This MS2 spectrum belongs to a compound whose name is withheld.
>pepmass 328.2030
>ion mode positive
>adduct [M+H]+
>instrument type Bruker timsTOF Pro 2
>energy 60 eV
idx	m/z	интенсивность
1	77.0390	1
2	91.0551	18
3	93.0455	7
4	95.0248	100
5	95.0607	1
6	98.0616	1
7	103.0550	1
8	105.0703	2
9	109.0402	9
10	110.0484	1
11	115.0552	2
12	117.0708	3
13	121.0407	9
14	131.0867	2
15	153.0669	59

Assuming [M+H]+, what neutral mass results? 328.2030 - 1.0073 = 327.1957 Da.
There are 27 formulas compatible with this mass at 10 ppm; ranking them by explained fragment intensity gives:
C19H25N3O2 +3.2 ppm, 100%
C16H26FN3O3 -0.3 ppm, 98%
C16H29N3O2S -7.1 ppm, 98%
C14H26ClN7 +5.8 ppm, 94%
Rather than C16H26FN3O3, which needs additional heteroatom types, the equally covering C19H25N3O2 is selected (+3.2 ppm, RDBE 9).
With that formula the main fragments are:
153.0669 C7H9N2O2+, loss of C12H17N
121.0407 C6H5N2O+, loss of C13H21NO
117.0708 C9H9+, loss of C10H17N3O2
109.0402 C5H5N2O+, loss of C14H21NO
95.0248 C4H3N2O+, loss of C15H23NO
93.0455 C5H5N2+, loss of C14H21NO2
91.0551 C7H7+, loss of C12H19N3O2
Observed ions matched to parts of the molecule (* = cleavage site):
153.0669 *C(=O)c1ccn(CCOC)n1
121.0407 *CCn1ccc(C(*)=O)n1
95.0248 *C(=O)c1ccn(*)n1
93.0455 *CCn1ccc(*)n1
Best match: COCCn1ccc(C(=O)N2CCCC(C)(c3ccccc3)C2)n1 [C19H25N3O2]
